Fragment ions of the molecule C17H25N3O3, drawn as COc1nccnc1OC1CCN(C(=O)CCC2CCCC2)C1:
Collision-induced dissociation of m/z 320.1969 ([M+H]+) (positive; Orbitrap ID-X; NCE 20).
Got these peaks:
mz = [70.0652,127.0506,194.1549,196.1091,320.1988]
rel = [100,7,30,2,11]
